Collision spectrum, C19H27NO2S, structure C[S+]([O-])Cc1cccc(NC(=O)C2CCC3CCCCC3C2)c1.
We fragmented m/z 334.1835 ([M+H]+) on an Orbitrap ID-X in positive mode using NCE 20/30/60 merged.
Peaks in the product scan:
67.0539 ... 20 = C5H7+, 81.0695 ... 27 = C6H9+, 93.0695 ... 19 = C7H9+, 106.0648 ... 14 = C7H8N+, 108.0804 ... 24 = C7H10N+, 135.1165 ... 40 = C10H15+, 270.1853 ... 100 = C18H24NO+, 334.1832 ... 14 = C19H28NO2S+
